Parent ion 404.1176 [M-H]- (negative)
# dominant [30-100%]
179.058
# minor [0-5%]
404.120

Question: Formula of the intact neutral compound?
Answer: C18H17F2N5O4
Question: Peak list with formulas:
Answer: 179.058 C7H7N4O2-
Question: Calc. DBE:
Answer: 12
Question: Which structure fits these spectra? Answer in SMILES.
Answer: Cn1ccnc1C1(CNC(=O)c2ccc(OC3CC3(F)F)cc2)NC(=O)NC1=O
Question: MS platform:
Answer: Orbitrap ID-X
Question: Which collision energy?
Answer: NCE 20%
